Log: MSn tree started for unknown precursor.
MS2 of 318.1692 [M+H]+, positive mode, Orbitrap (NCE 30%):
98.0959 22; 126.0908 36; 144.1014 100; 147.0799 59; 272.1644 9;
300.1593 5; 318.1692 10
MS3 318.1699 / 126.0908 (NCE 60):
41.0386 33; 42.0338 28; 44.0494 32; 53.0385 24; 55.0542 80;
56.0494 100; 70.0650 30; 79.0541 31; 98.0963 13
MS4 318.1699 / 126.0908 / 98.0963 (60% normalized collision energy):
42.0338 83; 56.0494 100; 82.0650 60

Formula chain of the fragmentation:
C18H24NO4+, minus C11H12O3 gives C7H12NO+, minus CO gives C6H12N+
1. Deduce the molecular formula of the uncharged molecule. C18H23NO4
2. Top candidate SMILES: CC1CC(C(=O)O)CN(C(=O)Cc2ccc3c(c2)CCCO3)C1
